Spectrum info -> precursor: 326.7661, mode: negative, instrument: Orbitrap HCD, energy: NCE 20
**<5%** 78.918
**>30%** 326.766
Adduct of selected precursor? [M-H]-. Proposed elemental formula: C6H3Br3O. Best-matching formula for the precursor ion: C6H2Br3O-. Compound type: Phenols. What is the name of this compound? 2,4,6-tribromophenol. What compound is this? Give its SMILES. Oc1c(Br)cc(Br)cc1Br.
